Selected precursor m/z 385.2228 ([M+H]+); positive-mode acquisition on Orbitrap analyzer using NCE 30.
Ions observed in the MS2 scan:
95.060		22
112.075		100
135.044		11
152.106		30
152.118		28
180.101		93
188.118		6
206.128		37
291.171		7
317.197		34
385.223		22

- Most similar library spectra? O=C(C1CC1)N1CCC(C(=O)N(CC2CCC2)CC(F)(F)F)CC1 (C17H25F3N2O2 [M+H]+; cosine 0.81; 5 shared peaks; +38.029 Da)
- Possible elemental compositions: C13H32N6O5S (+0.1 ppm), C19H30F2N4S (-1.0 ppm), C21H28N4O3 (-1.6 ppm), C13H30ClFN8O2 (-2.4 ppm); 29 CHNOPSFCl formulas within 5 ppm
- Candidate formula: C21H28N4O3
- What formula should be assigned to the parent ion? C21H29N4O3+
- Note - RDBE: 10
- Compound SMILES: O=C(Nc1ccccn1)C1CCN(C(=O)C2CCN(C(=O)C3CC3)CC2)CC1
